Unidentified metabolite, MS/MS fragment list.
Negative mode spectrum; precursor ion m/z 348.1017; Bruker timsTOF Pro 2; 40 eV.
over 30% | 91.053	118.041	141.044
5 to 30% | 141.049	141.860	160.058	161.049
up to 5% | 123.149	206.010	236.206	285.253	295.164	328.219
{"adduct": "[M-H]-", "formula": "C17H12FN7O", "smiles": "O=C(Nc1ccc(-n2cncn2)nc1)c1cnn(-c2ccccc2F)c1"}
